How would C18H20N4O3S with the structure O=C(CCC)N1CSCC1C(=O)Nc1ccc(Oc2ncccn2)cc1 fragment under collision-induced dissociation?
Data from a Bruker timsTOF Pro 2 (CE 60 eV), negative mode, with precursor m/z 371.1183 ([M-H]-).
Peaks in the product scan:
(84.975 12)
(95.025 18)
(107.036 13)
(107.039 28)
(110.066 4)
(159.056 4)
(159.060 7)
(186.067 100)
CCS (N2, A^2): 195.8
